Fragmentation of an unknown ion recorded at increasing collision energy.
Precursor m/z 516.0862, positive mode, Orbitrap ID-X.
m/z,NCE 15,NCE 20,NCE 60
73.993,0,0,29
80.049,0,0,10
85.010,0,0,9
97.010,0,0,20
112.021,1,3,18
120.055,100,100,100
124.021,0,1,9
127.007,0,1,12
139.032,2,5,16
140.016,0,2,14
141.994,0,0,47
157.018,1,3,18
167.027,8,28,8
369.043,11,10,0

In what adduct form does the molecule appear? [M]+
What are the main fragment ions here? 369.043 C12H13N6O4S2+, 167.027 C7H7N2OS+, 157.018 C4H5N4OS+, 140.016 C6H6NOS+, 127.007 C3H3N4S+, 120.055 C6H6N3+, 112.021 C5H6NS+
Which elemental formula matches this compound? C19H18N9O5S2+
Please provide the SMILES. CON=C(C(=O)NC1C(=O)N2C(C(=O)O)=C(C[n+]3ccn4ncccc43)CSC12)c1nsc(N)n1
Name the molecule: Cefozopran
